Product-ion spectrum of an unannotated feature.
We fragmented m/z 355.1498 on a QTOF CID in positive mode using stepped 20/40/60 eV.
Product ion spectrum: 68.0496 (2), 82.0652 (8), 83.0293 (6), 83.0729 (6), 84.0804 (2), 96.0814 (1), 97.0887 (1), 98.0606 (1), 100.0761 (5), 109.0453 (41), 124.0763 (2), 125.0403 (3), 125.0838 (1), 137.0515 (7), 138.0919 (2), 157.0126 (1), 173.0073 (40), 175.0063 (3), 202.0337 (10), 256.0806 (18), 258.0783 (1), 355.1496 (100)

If [M+H]+ is correct, the neutral compound is 355.1498 - 1.0073 = 354.1425 Da.
73 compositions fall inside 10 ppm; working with C17H23FN2O3S (+3.3 ppm; RDBE 7).
Consistent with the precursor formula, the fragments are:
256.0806 C12H15FNO2S+, loss of C5H9NO
202.0337 C8H9FNO2S+, loss of C9H15NO
173.0073 C7H6FO2S+, loss of C10H18N2O
109.0453 C7H6F+, loss of C10H18N2O3S; fluorobenzyl
82.0652 C5H8N+, loss of C12H16FNO3S
Fragment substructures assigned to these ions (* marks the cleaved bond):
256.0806 *C1CCCN(S(=O)(=O)c2c(C)cccc2F)C1
173.0073 *S(=O)(=O)c1c(C)cccc1F
109.0453 *c1c(C)cccc1F
82.0652 *C1CCCN(*)C1
Match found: C17H23FN2O3S / Cc1cccc(F)c1S(=O)(=O)N1CCCC(N2CCCCC2=O)C1
